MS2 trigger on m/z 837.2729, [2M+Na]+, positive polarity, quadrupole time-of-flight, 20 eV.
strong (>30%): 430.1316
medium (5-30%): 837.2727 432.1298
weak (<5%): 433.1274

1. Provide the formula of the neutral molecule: C21H21N5O2S
